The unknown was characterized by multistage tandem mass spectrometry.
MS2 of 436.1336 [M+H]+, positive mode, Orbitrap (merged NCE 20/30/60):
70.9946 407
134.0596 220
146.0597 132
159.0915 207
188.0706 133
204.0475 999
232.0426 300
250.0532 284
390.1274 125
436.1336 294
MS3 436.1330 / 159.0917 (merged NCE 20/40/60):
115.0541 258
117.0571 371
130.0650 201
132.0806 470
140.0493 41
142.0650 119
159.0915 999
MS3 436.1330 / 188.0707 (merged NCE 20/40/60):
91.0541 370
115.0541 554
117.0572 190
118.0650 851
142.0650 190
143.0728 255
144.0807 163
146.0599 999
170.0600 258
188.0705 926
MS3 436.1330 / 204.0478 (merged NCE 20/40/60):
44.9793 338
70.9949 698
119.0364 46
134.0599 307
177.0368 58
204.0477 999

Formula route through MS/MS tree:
C23H22N3O4S+, minus C13H11NO4S gives C10H11N2+
C23H22N3O4S+, minus C12H12N2O2S gives C11H10NO2+
C23H22N3O4S+, minus C12H12N2O3 gives C11H10NOS+
Question: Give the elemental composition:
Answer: C23H21N3O4S
Question: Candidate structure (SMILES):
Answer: COc1ccc(-c2nc(CC(=O)NC(Cc3c[nH]c4ccccc34)C(=O)O)cs2)cc1
